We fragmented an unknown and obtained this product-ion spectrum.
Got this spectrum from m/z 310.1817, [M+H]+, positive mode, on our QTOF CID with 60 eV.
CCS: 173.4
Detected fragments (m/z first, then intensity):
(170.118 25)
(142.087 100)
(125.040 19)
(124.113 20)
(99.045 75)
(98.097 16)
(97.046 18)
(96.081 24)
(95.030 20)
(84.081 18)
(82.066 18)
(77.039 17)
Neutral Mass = 309.1740
Formula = C17H24FNO3
Rdbe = 6
Groups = ester, tertiary amine, benzene ring, piperidine, aryl fluoride
Smiles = C1C(C(=O)OCC)CCCN1CCCOc1ccccc1F
